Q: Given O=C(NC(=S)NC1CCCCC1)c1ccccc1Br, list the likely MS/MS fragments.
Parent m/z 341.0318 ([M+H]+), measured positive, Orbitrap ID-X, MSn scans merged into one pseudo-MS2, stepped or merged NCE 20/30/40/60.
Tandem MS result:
HIGH (over 30%): 199.970 [C7H7BrNO+]	182.944 [C7H4BrO+]	44.013 [CH2NO+]	182.955
MID (5 to 30%): 76.031 [C6H4+]	94.041	172.960	75.023 [C6H3+]	156.964 [C6H6Br+]	65.038 [C5H5+]	154.949 [C6H4Br+]	341.032 [C14H18BrN2OS+]
LOW (up to 5%): 83.085 [C6H11+]	77.038 [C6H5+]
